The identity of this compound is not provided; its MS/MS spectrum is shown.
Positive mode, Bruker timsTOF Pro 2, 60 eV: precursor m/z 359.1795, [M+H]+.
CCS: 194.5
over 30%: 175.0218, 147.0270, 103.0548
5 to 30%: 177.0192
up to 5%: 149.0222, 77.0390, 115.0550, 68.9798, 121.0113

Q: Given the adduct [M+H]+, what is the neutral mass? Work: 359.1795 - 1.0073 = 358.1722 Da.
68 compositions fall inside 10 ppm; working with C20H26N2O2S (+2.0 ppm; RDBE 9).
The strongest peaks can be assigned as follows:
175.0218 C10H7OS+, loss of C10H20N2O
147.0270 C9H7S+, loss of C11H20N2O2
77.0390 C6H5+, loss of C14H22N2O2S; phenyl
Interpreted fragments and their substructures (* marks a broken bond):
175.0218 *C(=O)c1cc2cc(C)ccc2s1
147.0270 *c1cc2cc(C)ccc2s1
Solution: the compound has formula C20H26N2O2S and SMILES Cc1ccc2sc(C(=O)N3CCN(C4CCOCC4)CC3C)cc2c1.
